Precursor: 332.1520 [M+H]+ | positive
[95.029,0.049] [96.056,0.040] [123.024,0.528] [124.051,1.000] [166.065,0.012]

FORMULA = C16H18FN5O2
SMILES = O=C(Nc1ccnn1C)N1CCN(C(=O)c2ccc(F)cc2)CC1
INSTRUMENT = Bruker timsTOF Pro 2
COLLISION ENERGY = 40 eV
CCS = 175.2
